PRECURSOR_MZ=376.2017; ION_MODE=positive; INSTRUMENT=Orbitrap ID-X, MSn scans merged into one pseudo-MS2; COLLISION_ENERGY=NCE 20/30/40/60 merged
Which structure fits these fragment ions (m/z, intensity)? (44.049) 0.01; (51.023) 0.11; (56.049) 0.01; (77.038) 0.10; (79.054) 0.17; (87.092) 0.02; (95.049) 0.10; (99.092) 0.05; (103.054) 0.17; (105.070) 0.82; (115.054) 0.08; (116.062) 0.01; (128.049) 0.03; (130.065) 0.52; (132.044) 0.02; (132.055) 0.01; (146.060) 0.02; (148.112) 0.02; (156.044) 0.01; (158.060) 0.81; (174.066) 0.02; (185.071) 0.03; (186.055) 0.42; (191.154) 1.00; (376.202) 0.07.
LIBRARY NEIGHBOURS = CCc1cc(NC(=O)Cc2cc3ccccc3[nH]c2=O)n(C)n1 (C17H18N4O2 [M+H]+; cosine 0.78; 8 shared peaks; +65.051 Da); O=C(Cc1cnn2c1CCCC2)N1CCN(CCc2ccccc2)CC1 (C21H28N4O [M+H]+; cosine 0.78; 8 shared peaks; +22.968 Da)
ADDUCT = [M+H]+
NEUTRAL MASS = 375.1947
FORMULA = C23H25N3O2
PRECURSOR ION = C23H26N3O2+
GROUPS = amide, tertiary amine, benzene ring, pyridine, piperazine
SMILES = O=C(Cc1cc2ccccc2[nH]c1=O)N1CCN(CCc2ccccc2)CC1
